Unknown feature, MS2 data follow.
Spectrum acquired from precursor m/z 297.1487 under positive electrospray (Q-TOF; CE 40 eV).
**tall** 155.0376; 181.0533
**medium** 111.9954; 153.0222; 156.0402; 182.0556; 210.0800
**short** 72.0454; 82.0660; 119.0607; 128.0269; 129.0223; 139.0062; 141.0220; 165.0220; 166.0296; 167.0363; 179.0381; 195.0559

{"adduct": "[M+H]+", "formula": "C14H21ClN4O", "smiles": "CCCNC(=O)CN1CCN(c2cc(Cl)ccn2)CC1", "name": "2-[4-(4-chloropyridin-2-yl)piperazin-1-yl]-N-propylacetamide"}
